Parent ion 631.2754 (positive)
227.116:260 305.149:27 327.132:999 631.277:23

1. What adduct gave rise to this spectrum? [2M+Na]+
2. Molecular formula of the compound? C16H20N2O4
3. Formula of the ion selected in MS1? C32H40N4NaO8+
4. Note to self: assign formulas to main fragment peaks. 327.132 C16H20N2NaO4+; 227.116 C12H16N2NaO+
5. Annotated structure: O=C1C(N(C)C(=O)CCC(=O)O)CCCN1c1ccccc1
6. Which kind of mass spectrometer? Bruker timsTOF Pro 2
7. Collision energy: 20/40/60 eV combined
8. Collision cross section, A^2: 229.8
